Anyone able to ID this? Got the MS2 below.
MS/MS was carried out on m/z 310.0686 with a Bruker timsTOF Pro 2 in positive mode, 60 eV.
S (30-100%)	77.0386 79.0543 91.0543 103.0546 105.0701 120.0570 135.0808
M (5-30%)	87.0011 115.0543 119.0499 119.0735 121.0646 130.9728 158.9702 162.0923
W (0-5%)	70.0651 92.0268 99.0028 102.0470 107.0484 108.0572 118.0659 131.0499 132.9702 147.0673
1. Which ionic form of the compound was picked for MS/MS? [M+H]+
2. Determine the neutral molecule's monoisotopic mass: 309.0606
3. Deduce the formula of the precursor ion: C13H16N3O2S2+
4. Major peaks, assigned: 105.0701 C8H9+, 103.0546 C8H7+, 77.0386 C6H5+
5. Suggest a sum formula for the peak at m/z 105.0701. C8H9+
6. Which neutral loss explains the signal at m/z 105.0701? C5H7N3O2S2
7. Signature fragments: 121.0646 = methoxybenzyl, 91.0543 = benzyl/tropylium, 77.0386 = phenyl
8. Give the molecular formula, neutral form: C13H15N3O2S2
9. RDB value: 8
10. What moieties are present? amide, methoxy, thioether, benzene ring
11. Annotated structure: COc1ccc(CCNC(=O)CSc2nncs2)cc1
